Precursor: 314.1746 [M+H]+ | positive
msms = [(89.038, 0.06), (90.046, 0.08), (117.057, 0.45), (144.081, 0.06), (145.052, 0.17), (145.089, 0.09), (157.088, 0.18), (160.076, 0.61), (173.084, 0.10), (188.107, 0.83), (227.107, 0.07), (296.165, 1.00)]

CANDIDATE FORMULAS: C19H23NO3 (-1.5 ppm), C14H23F4NO2 (+2.7 ppm), C12H23N7OS (-3.7 ppm), C13H29Cl2N3O (-4.6 ppm), C12H28FN3OS2 (+4.9 ppm); 15 CHNOPSFCl formulas within 5 ppm
FORMULA: C19H23NO3
FRAGMENTS: 296.165 C19H22NO2+; 188.107 C12H14NO+; 160.076 C10H10NO+; 157.088 C11H11N+; 117.057 C8H7N+
GROUPS: alcohol, methoxy, secondary amine, benzene ring, pyrrolidine
SMILES: COc1ccc(C(O)(c2ccc(OC)cc2)C2CCCN2)cc1
INSTRUMENT: Orbitrap ID-X, MSn scans merged into one pseudo-MS2
COLLISION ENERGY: NCE 15/20/40/60 merged
